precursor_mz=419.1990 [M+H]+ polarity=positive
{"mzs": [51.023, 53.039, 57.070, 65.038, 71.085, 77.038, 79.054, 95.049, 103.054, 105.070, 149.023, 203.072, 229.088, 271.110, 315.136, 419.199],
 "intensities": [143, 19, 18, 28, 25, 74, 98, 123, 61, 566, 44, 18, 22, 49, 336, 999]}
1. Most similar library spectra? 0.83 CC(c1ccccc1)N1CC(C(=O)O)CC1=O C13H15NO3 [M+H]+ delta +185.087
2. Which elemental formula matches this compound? C23H23FN6O
3. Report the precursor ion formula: C23H24FN6O+
4. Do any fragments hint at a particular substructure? 77.038 = phenyl
5. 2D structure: CC(Nc1nc(N2CCOCC2)c2cnn(-c3ccc(F)cc3)c2n1)c1ccccc1
6. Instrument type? Orbitrap ID-X, MSn scans merged into one pseudo-MS2
7. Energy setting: NCE 20/40/45/60 merged
